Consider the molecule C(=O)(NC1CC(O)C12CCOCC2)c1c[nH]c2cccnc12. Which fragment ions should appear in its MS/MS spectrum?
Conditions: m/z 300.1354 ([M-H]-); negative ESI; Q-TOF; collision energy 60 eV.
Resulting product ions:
strong (>30%): 117.046
medium (5-30%): 142.041 186.067 116.038
weak (<5%): 159.056 143.025
